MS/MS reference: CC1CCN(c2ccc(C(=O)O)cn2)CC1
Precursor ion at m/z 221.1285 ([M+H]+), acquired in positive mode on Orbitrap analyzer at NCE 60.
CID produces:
55.0540 22
78.0335 8
96.0440 3
105.0443 4
106.0283 5
121.0392 3
123.0548 5
124.0391 3
133.0393 21
139.0499 7
151.0498 100
165.0655 2
177.0656 12
191.0812 9
219.1126 6
221.1282 3
